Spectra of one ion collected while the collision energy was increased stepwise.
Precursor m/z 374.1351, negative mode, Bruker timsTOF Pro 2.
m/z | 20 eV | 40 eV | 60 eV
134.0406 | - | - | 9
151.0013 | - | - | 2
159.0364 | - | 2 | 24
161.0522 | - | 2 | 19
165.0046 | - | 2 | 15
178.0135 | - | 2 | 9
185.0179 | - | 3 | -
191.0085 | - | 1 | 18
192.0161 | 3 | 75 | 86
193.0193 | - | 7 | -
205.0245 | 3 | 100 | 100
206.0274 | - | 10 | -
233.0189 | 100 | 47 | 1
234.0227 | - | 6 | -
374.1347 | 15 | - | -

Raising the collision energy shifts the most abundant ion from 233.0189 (C11H6FN2OS-) to 205.0245 (C10H6FN2S-).
{"adduct": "[M-H]-", "fragments": "233.0189 C11H6FN2OS-; 205.0245 C10H6FN2S-; 192.0161 C9H5FN2S-; 191.0085 C9H4FN2S-; 161.0522 C9H6FN2-; 159.0364 C9H4FN2-", "formula": "C19H22FN3O2S", "smiles": "C1COC2CCCCC2N1C(=O)CSc1ncc(-c2ccc(F)cc2)[nH]1"}
